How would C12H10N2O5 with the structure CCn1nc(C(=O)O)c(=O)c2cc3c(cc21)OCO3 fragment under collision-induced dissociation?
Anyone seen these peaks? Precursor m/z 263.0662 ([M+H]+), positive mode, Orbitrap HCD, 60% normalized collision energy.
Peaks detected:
{161.034,100 <C8H5N2O2+> | 207.040,67 <C9H7N2O4+> | 189.029,65 <C9H5N2O3+> | 134.023,33 | 131.024,23 | 105.045,22 | 133.028,19 | 78.034,16 | 106.029,14 | 217.060,10 <C11H9N2O3+> | 131.060,10 | 104.049,8 | 103.029,7 | 133.040,6 | 132.044,6 | 55.018,5 | 149.071,4 | 132.068,4 | 90.034,3 | 235.071,3 <C11H11N2O4+>}
